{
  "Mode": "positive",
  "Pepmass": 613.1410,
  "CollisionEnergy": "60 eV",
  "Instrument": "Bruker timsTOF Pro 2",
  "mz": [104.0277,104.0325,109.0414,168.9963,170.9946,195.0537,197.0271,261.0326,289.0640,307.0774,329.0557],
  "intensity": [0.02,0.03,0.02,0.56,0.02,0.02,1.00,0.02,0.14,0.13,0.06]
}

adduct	[2M+H]+
formula	C14H14N2O4S
smiles	CCS(=O)(=O)c1ccccc1C(=O)Nc1cnccc1O
